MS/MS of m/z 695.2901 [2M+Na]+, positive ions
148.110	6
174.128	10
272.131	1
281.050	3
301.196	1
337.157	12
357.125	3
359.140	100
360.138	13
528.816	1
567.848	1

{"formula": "C17H24N2O3S", "smiles": "c1(N(C(=O)CCN2CCCS2(=O)=O)C2CCCC2)ccccc1", "instrument": "Bruker timsTOF Pro 2", "collision_energy": "60 eV", "ccs": "250.9"}
